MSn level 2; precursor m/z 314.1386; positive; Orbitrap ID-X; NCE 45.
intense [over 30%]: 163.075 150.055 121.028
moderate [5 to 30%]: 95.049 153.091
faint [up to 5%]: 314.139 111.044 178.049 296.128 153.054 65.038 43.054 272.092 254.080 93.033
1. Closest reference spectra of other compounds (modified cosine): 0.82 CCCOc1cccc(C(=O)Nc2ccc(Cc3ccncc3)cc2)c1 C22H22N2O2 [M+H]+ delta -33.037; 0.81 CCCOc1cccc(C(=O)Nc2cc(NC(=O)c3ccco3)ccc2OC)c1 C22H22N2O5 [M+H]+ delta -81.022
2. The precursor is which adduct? [M+H]+
3. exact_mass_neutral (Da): 313.1314
4. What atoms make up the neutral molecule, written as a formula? C18H19NO4
5. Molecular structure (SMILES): CCCOc1cccc(C(=O)Nc2ccc3c(c2)OCCO3)c1
